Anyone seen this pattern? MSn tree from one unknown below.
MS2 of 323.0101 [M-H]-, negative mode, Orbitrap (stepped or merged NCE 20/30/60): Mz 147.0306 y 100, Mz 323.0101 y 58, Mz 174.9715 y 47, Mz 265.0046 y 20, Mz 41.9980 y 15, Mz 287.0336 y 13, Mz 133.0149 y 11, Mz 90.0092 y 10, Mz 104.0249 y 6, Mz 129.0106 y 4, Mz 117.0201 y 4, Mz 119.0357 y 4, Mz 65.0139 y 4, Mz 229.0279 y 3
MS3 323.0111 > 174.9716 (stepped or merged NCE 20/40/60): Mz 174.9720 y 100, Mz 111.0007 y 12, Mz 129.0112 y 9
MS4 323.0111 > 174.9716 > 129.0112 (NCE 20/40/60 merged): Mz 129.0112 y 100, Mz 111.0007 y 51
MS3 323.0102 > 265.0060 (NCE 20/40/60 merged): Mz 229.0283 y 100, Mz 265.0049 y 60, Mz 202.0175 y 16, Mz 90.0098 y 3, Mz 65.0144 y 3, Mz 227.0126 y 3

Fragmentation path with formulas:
C13H9Cl2N4O2- -(C6H4N4O)-> C7H5Cl2O-
C13H9Cl2N4O2- -(C2H2O2)-> C11H7Cl2N4-
Q: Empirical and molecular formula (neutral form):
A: C13H10Cl2N4O2
Q: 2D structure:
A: n1cc(C#N)c(NC(=O)COc2c(C)cc(Cl)cc2Cl)[nH]1
